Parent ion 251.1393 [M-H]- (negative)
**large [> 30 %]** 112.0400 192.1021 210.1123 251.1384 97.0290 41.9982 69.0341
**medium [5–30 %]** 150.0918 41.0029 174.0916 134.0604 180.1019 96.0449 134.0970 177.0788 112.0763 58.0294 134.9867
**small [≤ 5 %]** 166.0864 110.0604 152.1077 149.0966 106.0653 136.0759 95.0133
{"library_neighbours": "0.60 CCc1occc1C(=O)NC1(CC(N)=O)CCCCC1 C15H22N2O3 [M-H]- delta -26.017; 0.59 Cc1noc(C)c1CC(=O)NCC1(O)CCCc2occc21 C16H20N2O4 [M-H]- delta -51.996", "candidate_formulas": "C8H21ClN6O (+0.2 ppm), C13H20N2O3 (-3.2 ppm), C13H23ClF2 (+3.7 ppm); 5 CHNOPSFCl formulas within 5 ppm", "formula": "C13H20N2O3", "precursor_ion": "C13H19N2O3-", "neutral_losses": "C2H3N (acetonitrile) to 210.1123", "diagnostic_ions": "41.9982 = cyanate", "smiles": "Cc1noc(C)c1CC(=O)NC1(CO)CCCC1", "instrument": "Orbitrap ID-X, MSn scans merged into one pseudo-MS2", "collision_energy": "stepped or merged NCE 20/30/40/60"}
